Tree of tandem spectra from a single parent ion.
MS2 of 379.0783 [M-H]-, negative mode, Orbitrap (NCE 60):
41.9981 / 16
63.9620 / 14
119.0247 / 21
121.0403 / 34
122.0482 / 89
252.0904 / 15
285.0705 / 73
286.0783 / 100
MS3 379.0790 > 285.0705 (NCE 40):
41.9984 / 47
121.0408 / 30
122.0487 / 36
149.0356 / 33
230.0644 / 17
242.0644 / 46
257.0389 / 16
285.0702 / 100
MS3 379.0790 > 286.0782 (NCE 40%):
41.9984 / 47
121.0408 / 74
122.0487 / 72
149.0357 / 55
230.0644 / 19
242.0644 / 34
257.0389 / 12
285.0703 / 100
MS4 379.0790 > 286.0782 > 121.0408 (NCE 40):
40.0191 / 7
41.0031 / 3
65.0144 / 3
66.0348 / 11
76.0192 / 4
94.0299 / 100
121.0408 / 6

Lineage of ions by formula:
C17H19N2O4S2- -(C2H6O2S)-> C15H13N2O2S-
C17H19N2O4S2- -(C2H5O2S)-> C15H14N2O2S-
Which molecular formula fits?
C17H20N2O4S2
Putative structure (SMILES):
COc1ccc(NC(=O)c2csc3c2CCCC3)cc1NS(C)(=O)=O
